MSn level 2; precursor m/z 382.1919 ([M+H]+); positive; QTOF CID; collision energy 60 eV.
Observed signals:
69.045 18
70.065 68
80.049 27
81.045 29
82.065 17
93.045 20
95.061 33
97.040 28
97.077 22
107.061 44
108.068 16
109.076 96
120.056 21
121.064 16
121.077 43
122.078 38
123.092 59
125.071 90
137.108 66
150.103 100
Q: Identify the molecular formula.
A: C17H27N5O3S
Q: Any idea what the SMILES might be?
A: CCc1nn(C)c(CC)c1S(=O)(=O)N1CCOC(c2cnn(CC)c2)C1
